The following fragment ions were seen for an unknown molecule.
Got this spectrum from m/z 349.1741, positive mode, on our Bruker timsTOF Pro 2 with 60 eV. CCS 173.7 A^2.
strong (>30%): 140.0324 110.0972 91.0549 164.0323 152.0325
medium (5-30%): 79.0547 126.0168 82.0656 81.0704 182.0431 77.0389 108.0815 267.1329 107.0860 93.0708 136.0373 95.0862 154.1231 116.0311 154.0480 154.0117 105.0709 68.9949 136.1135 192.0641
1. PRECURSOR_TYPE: [M+H]+
2. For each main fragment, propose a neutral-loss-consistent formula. 164.0323 C6H5F3NO+; 152.0325 C5H5F3NO+; 140.0324 C4H5F3NO+; 110.0972 C7H12N+; 79.0547 C6H7+
3. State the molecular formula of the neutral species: C16H23F3N2O3
4. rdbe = 5
5. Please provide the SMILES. C=CCCC(=O)N1CCC(C2OCCC2NC(=O)C(F)(F)F)CC1
